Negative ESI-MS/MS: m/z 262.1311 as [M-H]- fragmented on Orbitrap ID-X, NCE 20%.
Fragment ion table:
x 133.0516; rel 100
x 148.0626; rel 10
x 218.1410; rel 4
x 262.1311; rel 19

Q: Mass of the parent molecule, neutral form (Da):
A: 263.1382
Q: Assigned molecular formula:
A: C12H17N5O2
Q: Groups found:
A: carboxylic acid, pyrimidine
Q: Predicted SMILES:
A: CCCCC(Nc1cc(C)nc2ncnn12)C(=O)O
